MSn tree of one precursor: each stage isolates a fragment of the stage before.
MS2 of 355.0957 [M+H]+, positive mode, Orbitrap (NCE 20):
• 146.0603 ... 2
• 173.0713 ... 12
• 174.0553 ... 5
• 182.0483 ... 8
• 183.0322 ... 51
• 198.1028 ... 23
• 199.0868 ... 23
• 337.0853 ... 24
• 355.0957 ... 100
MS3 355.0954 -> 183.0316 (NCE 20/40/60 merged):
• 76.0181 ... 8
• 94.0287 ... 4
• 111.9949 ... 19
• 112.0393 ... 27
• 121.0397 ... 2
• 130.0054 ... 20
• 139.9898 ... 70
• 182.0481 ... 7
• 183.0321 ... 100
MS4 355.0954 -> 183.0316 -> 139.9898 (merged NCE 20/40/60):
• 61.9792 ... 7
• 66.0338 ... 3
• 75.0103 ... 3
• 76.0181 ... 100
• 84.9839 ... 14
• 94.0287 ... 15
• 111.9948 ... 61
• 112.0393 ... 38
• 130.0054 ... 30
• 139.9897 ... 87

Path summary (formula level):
C18H16ClN4O2+ -(C10H8N2O)-> C8H8ClN2O+ -(C2H5N)-> C6H3ClNO+
1. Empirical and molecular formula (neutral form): C18H15ClN4O2
2. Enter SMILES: O=C(NCCNC(=O)c1cccnc1Cl)c1ccc2ccccc2n1
